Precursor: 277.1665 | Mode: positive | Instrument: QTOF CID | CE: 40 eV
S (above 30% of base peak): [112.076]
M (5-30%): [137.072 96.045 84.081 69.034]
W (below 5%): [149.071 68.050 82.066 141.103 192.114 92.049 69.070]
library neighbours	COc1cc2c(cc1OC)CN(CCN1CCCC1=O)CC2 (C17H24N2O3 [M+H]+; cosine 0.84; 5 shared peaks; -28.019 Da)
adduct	[M+H]+
formula	C14H20N4O2
fragments	137.072 C7H9N2O+; 112.076 C6H10NO+; 96.045 C5H6NO+
name	1-(2-{4-methoxy-5H,6H,7H,8H-pyrido[4,3-d]pyrimidin-6-yl}ethyl)pyrrolidin-2-one
smiles	COc1ncnc2c1CN(CCN1CCCC1=O)CC2
